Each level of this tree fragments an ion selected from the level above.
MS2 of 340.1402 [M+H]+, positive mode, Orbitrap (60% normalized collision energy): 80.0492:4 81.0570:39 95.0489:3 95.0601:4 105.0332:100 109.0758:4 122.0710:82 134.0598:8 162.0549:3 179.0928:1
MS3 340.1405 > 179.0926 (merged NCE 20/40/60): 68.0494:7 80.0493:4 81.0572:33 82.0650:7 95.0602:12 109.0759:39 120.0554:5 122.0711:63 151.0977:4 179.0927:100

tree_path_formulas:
C17H18N5O3+ -(C9H7NO2)-> C8H11N4O+
Question: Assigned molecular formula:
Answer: C17H17N5O3
Question: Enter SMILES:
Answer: c1(C(=O)NCC(=O)NCc2nc(-c3cccn3C)no2)ccccc1
